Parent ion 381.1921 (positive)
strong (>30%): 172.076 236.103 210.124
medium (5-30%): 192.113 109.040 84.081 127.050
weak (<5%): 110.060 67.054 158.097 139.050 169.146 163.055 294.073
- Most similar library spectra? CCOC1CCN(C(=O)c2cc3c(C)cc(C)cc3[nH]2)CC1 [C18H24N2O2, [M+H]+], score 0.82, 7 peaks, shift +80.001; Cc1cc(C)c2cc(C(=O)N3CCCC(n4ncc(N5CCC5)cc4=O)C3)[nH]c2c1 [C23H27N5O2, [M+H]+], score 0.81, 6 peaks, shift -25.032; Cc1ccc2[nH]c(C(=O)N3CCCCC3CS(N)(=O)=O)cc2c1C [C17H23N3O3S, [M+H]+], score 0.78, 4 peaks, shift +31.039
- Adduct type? [M+H]+
- Best-fit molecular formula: C21H24N4O3
- What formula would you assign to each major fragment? 236.103 C11H14N3O3+; 210.124 C10H16N3O2+; 192.113 C10H14N3O+; 172.076 C11H10NO+; 109.040 C5H5N2O+
- Structural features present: carboxylic acid, amide, benzene ring, indole, piperidine, pyrazole
- Report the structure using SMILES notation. Cc1cc(C)c2cc(C(=O)N3CCC(n4ncc(C(=O)O)c4C)CC3)[nH]c2c1
- Instrument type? Orbitrap ID-X
- CE: 30% (normalized)
